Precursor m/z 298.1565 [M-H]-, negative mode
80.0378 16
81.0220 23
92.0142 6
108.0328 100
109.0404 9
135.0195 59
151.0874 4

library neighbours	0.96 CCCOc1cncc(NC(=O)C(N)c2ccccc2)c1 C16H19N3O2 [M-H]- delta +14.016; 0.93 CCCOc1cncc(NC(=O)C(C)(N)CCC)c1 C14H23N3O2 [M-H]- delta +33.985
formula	C17H21N3O2
rdbe	9
smiles	c1ccccc1C(C)(N)C(=O)Nc1cncc(OCCC)c1
instrument	Bruker timsTOF Pro 2
collision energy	60 eV
ccs	180.3
